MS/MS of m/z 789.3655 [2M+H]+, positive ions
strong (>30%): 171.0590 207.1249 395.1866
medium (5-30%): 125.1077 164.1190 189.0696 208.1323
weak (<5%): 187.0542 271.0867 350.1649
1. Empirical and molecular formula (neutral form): C17H26N6O3S
2. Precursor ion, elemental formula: C34H53N12O6S2+
3. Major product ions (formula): 207.1249 C10H15N4O+; 171.0590 C7H11N2OS+; 164.1190 C9H14N3+; 125.1077 C7H13N2+
4. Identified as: N-[1-(1-ethyl-1H-pyrazol-5-yl)-2-oxopiperidin-3-yl]-1-(2-methylpropyl)-1H-imidazole-4-sulfonamide
5. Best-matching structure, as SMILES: CCn1nccc1N1CCCC(NS(=O)(=O)c2cn(CC(C)C)cn2)C1=O
6. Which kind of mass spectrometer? Bruker timsTOF Pro 2
7. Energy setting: 60 eV
8. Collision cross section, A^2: 261.4
